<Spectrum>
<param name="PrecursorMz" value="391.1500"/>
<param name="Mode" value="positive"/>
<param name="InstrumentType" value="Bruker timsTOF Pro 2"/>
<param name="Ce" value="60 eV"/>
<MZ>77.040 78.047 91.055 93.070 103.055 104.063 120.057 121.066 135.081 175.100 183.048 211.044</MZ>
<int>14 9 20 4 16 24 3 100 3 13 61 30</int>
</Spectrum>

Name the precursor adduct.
[M+H]+
Formula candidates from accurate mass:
C18H20F2N6S (-2.8 ppm), C20H23FN2O3S (+3.5 ppm), C19H25ClF2O4 (+4.6 ppm), C17H24F6OS (-6.4 ppm), C11H22F3N6O4P (+9.0 ppm); 137 CHNOPSFCl formulas within 10 ppm
Elemental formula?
C20H23FN2O3S
Annotated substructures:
amide; sulfone; secondary amine; benzene ring; piperazine; aryl fluoride
Can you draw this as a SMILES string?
Cc1cc(S(C)(=O)=O)cc(C(=O)N2CCNCC2c2cccc(F)c2)c1C
